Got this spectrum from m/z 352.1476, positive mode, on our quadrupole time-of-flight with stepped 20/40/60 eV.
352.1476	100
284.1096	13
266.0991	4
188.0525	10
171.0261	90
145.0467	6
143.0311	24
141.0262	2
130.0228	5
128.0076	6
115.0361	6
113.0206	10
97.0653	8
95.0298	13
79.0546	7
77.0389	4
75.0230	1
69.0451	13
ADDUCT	[M+H]+
CANDIDATE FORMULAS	C12H23ClFN7S (-1.4 ppm), C17H19F2N3O3 (+2.5 ppm), C18H26NO2PS (-5.3 ppm), C15H27FNO3PS (-8.6 ppm); 63 CHNOPSFCl formulas within 10 ppm
FORMULA	C17H19F2N3O3
DIAGNOSTIC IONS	77.0389 = phenyl
SMILES	COc1cc(C(=O)NC2CC(Cn3ccnc3)CC2O)cc(F)c1F
